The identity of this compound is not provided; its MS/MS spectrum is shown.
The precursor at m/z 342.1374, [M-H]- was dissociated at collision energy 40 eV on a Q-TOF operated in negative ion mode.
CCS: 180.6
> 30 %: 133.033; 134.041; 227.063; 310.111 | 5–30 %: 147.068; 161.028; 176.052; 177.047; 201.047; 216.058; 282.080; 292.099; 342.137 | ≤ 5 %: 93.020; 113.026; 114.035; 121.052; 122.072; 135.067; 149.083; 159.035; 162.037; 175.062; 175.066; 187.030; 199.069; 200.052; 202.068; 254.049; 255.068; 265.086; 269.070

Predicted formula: C17H18FN5O2. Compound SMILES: COC1CC(c2nncn2C)N(C(=O)c2cc3c(F)cccc3[nH]2)C1.
